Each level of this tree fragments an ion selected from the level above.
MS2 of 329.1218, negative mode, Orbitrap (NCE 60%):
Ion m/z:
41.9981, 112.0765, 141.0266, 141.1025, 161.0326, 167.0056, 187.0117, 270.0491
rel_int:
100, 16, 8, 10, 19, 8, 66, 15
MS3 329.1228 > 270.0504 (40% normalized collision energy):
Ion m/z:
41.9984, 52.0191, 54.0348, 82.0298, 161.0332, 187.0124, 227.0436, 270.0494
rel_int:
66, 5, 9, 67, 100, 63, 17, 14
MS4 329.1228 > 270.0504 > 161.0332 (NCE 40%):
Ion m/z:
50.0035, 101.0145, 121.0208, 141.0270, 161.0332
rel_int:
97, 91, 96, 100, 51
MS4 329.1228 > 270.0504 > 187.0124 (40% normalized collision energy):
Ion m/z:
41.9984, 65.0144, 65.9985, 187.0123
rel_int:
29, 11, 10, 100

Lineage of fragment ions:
C14H16F3N4O2- -(C3H9N)-> C11H7F3N3O2- -(C5H3NO2)-> C6H4F3N2-
C14H16F3N4O2- -(C3H9N)-> C11H7F3N3O2- -(C4H5NO)-> C7H2F3N2O-
{"adduct": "[M-H]-", "formula": "C14H17F3N4O2", "smiles": "CC(C)C1C(=O)NCCN1C(=O)Nc1ccc(C(F)(F)F)nc1"}
